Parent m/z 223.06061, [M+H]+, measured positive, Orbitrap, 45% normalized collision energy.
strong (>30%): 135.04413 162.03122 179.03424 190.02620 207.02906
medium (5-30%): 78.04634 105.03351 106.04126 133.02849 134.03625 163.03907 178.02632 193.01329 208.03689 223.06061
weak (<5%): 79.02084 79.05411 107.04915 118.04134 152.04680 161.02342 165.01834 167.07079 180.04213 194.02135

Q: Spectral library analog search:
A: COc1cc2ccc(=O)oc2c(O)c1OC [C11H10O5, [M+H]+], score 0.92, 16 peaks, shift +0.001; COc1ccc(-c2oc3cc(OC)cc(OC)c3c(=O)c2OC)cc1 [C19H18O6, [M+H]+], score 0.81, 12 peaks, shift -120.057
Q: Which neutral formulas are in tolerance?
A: C12H14S2 (-1.6 ppm), C7H6F4N4 (+2.1 ppm), C11H10O5 (+2.3 ppm), C8H11FO6 (-2.8 ppm); 6 CHNOPSFCl formulas within 5 ppm
Q: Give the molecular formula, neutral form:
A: C11H10O5
Q: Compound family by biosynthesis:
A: Shikimates and Phenylpropanoids / Coumarins
Q: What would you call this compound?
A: Isofraxidin
Q: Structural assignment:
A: Oc1c(OC)cc2ccc(=O)oc2c1OC
Q: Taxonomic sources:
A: Eleutherococcus senticosus, Artemisia minor, Artemisia annua, among others
